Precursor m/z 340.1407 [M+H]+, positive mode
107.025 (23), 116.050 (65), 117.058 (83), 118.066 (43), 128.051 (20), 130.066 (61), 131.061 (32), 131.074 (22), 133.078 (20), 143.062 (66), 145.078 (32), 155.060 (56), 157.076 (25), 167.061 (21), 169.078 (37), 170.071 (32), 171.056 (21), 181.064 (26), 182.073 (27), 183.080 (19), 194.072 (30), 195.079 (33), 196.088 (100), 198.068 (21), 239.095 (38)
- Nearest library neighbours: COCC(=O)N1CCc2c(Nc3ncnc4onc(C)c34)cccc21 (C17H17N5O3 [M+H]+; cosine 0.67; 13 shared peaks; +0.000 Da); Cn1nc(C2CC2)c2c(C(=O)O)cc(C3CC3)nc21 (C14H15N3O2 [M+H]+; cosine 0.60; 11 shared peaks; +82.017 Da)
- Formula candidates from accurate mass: C17H17N5O3 (+0.8 ppm), C12H20F3N5OS (-1.9 ppm), C14H23F2NO4S (+5.4 ppm); 49 CHNOPSFCl formulas within 10 ppm
- Assigned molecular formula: C17H17N5O3
- Peak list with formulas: 239.095 C13H11N4O+, 155.060 C10H7N2+, 145.078 C9H9N2+, 143.062 C9H7N2+, 130.066 C9H8N+, 118.066 C8H8N+, 117.058 C8H7N+, 116.050 C8H6N+
- Lost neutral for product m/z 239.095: C4H7NO2
- Can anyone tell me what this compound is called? 2-methoxy-1-[5-({3-methyl-[1,2]oxazolo[5,4-d]pyrimidin-4-yl}amino)-2,3-dihydro-1H-indol-1-yl]ethan-1-one
- Putative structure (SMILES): COCC(=O)N1CCc2cc(Nc3ncnc4onc(C)c34)ccc21
- MS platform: Bruker timsTOF Pro 2
- Energy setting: 60 eV
- CCS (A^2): 187.2
